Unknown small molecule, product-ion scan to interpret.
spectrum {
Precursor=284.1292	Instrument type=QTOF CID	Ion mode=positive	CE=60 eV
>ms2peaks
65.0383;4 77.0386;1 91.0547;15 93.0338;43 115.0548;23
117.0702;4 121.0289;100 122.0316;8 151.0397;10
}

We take [M+H]+, so the intact neutral weighs 284.1292 - 1.0073 = 283.1219 Da.
24 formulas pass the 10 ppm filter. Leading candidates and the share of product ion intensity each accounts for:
C14H18FNO4 -0.2 ppm, 96%
C10H17N7OS +1.4 ppm, 96%
C17H17NO3 +3.8 ppm, 96%
Equal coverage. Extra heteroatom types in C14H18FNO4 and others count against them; C17H17NO3 stands (+3.8 ppm, RDBE 10).
The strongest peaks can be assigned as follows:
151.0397 C8H7O3+, loss of C9H11N
121.0289 C7H5O2+, loss of C10H13NO
117.0702 C9H9+, loss of C8H9NO3
115.0548 C9H7+, loss of C8H11NO3
93.0338 C6H5O+, loss of C11H13NO2
91.0547 C7H7+, loss of C10H11NO3
65.0383 C5H5+, loss of C12H13NO3
The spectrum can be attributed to N-(1-phenylcyclopropyl)-4H,6H,7H-furo[3,4-c]pyran-1-carboxamide, C17H17NO3, O=C(NC1(c2ccccc2)CC1)c1occ2c1CCOC2.
